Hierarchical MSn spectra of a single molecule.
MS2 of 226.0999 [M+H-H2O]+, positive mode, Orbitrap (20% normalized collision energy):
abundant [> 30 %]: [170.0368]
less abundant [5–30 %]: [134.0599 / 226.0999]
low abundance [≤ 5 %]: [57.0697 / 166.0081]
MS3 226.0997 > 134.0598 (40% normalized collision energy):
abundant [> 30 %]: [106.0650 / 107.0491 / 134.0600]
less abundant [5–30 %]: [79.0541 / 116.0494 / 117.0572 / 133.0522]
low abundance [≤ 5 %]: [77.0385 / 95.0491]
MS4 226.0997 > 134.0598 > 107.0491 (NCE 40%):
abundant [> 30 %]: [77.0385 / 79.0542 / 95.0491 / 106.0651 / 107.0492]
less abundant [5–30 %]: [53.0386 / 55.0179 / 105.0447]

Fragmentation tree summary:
C12H17ClNO+ -(C4H9Cl)-> C8H8NO+ -(CHN)-> C7H7O+
formula: C12H18ClNO2
class: Benzenoids > Phenols > Halophenols
smiles: CC(C)(C)NCC(O)c1ccc(O)cc1Cl
name: Hoku-81
